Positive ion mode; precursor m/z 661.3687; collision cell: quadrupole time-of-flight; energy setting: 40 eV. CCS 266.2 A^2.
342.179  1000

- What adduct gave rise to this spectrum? [2M+Na]+
- Molecular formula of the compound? C17H25N3O3
- Exercise: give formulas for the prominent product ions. 342.179 C17H25N3NaO3+
